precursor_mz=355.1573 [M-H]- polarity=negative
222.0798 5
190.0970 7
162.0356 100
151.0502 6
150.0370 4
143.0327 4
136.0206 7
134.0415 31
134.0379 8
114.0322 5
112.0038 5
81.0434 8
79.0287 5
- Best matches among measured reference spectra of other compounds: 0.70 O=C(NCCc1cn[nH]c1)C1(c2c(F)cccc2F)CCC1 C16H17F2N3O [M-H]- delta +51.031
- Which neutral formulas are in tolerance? C19H21FN4O2 (-0.8 ppm), C14H24F4N4S (-3.4 ppm), C22H28S2 (+3.7 ppm), C9H25ClN10OS (+6.7 ppm), C11H22F2N6O5 (+7.3 ppm); 58 CHNOPSFCl formulas within 10 ppm
- Elemental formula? C19H21FN4O2
- Precursor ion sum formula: C19H20FN4O2-
- Structure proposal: Cn1cc(CC2CCN(C(=O)C3CC(=O)Nc4cc(F)ccc43)C2)cn1
- Instrument: Bruker timsTOF Pro 2
- Collision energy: 60 eV
- CCS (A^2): 189.0
